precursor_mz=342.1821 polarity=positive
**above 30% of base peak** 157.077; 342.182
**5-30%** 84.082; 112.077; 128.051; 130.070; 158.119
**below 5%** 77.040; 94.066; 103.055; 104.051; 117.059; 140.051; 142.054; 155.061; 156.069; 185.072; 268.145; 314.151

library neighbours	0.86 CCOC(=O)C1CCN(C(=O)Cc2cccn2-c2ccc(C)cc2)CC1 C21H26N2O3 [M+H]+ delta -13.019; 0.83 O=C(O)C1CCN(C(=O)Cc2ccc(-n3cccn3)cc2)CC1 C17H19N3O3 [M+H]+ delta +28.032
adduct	[M+H]+
candidate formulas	C19H23N3O3 (+2.6 ppm), C14H23F4N3O2 (+6.4 ppm), C12H28FN5OS2 (+8.5 ppm); 41 CHNOPSFCl formulas within 10 ppm
formula	C19H23N3O3
diagnostic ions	84.082 = tetrahydropyridinium (piperidine type), 77.040 = phenyl
smiles	CCOC(=O)C1CCN(C(=O)Cc2cnn(-c3ccccc3)c2)CC1
name	ethyl 1-[2-(1-phenyl-1H-pyrazol-4-yl)acetyl]piperidine-4-carboxylate
instrument	Bruker timsTOF Pro 2
collision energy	stepped 20/40/60 eV
ccs	192.0
